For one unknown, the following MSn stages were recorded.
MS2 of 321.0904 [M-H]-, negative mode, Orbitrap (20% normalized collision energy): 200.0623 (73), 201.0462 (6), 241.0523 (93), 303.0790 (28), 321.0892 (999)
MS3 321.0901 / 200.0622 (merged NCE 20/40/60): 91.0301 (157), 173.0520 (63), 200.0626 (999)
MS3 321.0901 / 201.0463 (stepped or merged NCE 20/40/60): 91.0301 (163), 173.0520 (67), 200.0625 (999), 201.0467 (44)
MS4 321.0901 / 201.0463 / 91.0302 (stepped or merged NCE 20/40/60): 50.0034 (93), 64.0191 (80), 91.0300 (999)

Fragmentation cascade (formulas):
C16H10FN6O-, minus C5H3N3O gives C11H7FN3-
Composition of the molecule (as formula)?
C16H11FN6O
To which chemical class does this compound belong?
Diazanaphthalenes / Benzodiazines
Elucidated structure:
O=C(NNc1nc2cc(F)ccc2n2cccc12)c1cnccn1
